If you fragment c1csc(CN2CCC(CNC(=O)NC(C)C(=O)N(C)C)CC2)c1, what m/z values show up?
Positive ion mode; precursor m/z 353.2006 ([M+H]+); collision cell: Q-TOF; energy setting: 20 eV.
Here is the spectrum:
HIGH at m/z 237.106 [C12H17N2OS+].
MID at m/z 97.012 [C5H5S+] 308.143 [C15H22N3O2S+].
LOW at m/z 117.103 [C5H13N2O+] 353.201 [C17H29N4O2S+].
